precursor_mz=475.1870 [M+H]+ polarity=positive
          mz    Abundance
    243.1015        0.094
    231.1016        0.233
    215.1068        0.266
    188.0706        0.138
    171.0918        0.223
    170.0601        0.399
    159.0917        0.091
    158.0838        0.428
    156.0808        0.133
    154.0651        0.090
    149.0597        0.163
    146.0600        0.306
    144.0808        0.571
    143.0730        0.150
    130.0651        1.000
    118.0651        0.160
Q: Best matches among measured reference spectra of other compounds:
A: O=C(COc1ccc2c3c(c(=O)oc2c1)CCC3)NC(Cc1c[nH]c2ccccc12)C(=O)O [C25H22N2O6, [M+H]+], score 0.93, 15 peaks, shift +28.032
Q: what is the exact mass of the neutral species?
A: 474.1791
Q: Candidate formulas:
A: C27H26N2O6 (+1.3 ppm), C20H36Cl2O8 (+2.1 ppm), C17H25ClF2N10O2 (-4.5 ppm), C12H24F6N8O5 (+4.9 ppm), C19H37Cl2FN4S2 (-5.0 ppm); 149 CHNOPSFCl formulas within 5 ppm
Q: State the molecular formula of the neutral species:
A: C27H26N2O6
Q: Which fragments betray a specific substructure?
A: 130.0651 = indolylmethyl (quinolinium)
Q: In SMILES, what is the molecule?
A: C1CCCc2c1c(=O)oc1c(C)c(OCC(=O)NC(Cc3c[nH]c4ccccc34)C(=O)O)ccc21
Q: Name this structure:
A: EiM07-17243
Q: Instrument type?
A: Orbitrap ID-X
Q: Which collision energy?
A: 60% (normalized)
